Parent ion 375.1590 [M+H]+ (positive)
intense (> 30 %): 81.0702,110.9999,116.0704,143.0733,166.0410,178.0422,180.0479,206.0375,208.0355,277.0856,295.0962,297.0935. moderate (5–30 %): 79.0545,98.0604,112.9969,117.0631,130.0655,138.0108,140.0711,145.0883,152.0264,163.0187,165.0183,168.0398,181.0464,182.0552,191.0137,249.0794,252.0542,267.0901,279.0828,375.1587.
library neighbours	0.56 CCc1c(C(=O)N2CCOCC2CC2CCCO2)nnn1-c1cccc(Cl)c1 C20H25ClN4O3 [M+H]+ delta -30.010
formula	C19H23ClN4O2
groups	amide, benzene ring, morpholine, aryl chloride
smiles	CCc1c(C(=O)N2CCOCC23CCCC3)nnn1-c1cccc(Cl)c1
instrument	Bruker timsTOF Pro 2
collision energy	stepped 20/40/60 eV
ccs	190.8
